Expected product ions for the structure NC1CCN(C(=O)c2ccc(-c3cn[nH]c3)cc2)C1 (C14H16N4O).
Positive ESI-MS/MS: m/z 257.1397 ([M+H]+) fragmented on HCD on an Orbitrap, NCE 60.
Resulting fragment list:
116.0490	100
171.0549	48
89.0382	23
161.0705	14
134.0596	14
143.0600	11
115.0539	5
142.0523	4
